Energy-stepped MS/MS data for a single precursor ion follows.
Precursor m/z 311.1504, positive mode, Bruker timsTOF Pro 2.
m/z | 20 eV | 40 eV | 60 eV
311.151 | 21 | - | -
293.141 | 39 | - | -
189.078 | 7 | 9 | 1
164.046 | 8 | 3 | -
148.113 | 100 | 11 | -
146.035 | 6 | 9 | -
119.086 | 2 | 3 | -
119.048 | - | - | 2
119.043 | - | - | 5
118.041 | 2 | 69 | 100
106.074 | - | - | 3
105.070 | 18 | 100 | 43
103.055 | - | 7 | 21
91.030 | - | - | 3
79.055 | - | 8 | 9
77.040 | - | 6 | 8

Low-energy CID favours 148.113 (C10H14N+), whereas high-energy CID favours 118.041 (C6H4N3+).
Q: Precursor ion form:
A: [M+H]+
Q: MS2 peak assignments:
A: 293.141 C17H17N4O+; 148.113 C10H14N+; 118.041 C6H4N3+; 105.070 C8H9+; 103.055 C8H7+
Q: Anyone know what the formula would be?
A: C17H18N4O2
Q: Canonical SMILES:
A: O=C(c1ccc2nc[nH]c2n1)N(CCO)CCc1ccccc1
Q: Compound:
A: N-(2-hydroxyethyl)-N-(2-phenylethyl)-3H-imidazo[4,5-b]pyridine-5-carboxamide
